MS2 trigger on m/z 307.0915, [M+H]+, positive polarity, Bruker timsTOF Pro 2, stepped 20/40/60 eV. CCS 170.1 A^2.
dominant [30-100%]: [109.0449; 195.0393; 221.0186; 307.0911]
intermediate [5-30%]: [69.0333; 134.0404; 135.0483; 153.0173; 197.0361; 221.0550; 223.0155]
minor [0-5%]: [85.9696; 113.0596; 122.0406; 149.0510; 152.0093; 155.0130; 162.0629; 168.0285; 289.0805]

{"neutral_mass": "306.0838", "diagnostic_ions": "109.0449 = fluorobenzyl", "formula": "C15H15FN2O2S", "rdbe": "9", "smiles": "CC1OCCC1C(=O)Nc1ncc(-c2ccc(F)cc2)s1"}
